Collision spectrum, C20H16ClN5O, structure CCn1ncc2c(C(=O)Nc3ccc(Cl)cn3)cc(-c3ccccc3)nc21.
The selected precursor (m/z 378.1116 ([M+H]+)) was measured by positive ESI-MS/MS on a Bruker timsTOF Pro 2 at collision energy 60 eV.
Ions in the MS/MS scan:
(76.0181, 28) = C5H2N+, (111.9953, 85) = C5H3ClN+, (140.0502, 44), (194.0721, 76) = C12H8N3+, (195.0847, 36), (196.0880, 28), (222.1028, 100) = C14H12N3+
